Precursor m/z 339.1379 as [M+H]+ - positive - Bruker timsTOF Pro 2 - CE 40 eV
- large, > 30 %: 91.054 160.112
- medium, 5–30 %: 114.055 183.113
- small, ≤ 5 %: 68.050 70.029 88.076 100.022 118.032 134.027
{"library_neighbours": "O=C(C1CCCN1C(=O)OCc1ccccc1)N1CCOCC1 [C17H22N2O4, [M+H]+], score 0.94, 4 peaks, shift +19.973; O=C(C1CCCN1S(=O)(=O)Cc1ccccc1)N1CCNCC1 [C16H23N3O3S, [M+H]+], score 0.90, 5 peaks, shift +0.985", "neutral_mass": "338.1300", "formula": "C16H22N2O4S", "smiles": "O=C(C1CCCN1S(=O)(=O)Cc1ccccc1)N1CCOCC1"}
